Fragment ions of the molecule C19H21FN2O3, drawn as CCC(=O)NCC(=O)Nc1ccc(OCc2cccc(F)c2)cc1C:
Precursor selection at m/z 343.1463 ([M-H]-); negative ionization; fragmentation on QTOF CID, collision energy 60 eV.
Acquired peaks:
(92.0510 53) [C6H6N-]|(120.0461 100)|(148.0405 98) [C8H6NO2-]
CCS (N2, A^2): 195.6
